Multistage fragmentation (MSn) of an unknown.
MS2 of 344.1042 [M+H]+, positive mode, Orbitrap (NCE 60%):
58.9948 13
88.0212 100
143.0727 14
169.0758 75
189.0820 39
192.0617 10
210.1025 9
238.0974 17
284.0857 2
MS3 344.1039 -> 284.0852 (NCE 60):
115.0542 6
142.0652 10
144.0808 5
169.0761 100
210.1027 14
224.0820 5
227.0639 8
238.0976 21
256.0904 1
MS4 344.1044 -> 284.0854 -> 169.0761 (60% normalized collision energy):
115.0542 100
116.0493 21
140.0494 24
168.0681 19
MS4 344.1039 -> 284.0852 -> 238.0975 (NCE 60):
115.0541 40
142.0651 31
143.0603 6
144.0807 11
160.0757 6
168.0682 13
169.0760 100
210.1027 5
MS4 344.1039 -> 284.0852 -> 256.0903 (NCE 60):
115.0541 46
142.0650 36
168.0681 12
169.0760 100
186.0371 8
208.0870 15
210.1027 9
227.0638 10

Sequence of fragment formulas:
C15H17F3N3OS+ -(F3H3)-> C15H14N3OS+ -(C4H5NOS)-> C11H9N2+
C15H17F3N3OS+ -(F3H3)-> C15H14N3OS+ -(CH2S)-> C14H12N3O+
C15H17F3N3OS+ -(F3H3)-> C15H14N3OS+ -(CO)-> C14H14N3S+
Formula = C15H16F3N3OS
Smiles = O=C(NCCc1c(C(F)(F)F)[nH]c2ccccc12)C1CSCN1
